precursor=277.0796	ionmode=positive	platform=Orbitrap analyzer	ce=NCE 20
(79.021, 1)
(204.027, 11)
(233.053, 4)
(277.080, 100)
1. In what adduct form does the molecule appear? [M+H]+
2. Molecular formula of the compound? C11H11F3N2O3
3. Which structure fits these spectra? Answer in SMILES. O=C(c1ccnc(OCC(F)(F)F)c1)N1CC(O)C1
